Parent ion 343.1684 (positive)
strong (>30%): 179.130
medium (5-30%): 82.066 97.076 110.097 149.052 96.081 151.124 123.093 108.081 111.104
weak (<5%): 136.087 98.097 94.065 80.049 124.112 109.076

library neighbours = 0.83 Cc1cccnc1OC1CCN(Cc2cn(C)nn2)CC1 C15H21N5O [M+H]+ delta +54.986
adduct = [M+H]+
neutral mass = 342.1604
formula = C17H19FN6O
fragments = 149.052 C8H6FN2+; 110.097 C7H12N+; 82.066 C5H8N+
smiles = Fc1ccccc1-c1noc(CN2CCCC(Cn3ccnn3)C2)n1
instrument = Bruker timsTOF Pro 2
collision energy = 40 eV
ccs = 179.0
